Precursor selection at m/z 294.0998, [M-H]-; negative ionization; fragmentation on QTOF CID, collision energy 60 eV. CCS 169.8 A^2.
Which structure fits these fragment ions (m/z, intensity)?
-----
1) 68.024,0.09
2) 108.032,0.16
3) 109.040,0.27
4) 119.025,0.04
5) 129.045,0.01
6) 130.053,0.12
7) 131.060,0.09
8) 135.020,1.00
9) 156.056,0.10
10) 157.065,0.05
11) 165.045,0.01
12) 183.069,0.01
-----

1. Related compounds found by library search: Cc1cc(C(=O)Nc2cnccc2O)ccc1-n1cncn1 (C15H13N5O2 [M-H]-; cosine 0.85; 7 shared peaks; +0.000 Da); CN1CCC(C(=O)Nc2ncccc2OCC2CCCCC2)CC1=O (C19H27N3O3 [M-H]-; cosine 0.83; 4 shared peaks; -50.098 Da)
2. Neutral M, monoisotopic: 295.1069
3. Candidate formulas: C15H13N5O2 (+0.5 ppm), C14H17NO6 (+5.0 ppm), C9H15F2N5O4 (-7.2 ppm), C11H19ClFN3O3 (-9.6 ppm); 30 CHNOPSFCl formulas within 10 ppm
4. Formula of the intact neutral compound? C15H13N5O2
5. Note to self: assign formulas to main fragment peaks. 156.056 C9H6N3-; 135.020 C6H3N2O2-; 119.025 C6H3N2O-; 109.040 C5H5N2O-; 68.024 C2H2N3-
6. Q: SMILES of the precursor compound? Cc1cc(-n2cncn2)ccc1C(=O)Nc1cnccc1O
